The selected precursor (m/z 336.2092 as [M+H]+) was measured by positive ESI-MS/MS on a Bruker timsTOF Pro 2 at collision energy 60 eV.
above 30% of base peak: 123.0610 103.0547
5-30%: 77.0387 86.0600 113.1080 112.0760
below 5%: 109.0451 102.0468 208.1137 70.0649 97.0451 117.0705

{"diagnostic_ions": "109.0451 = fluorobenzyl, 77.0387 = phenyl", "formula": "C18H26FN3O2", "rdbe": "7", "groups": "amide, tertiary amine, benzene ring, piperazine, aryl fluoride", "smiles": "CC(=O)N1CCN(CCNC(=O)CC(C)c2ccccc2F)CC1"}
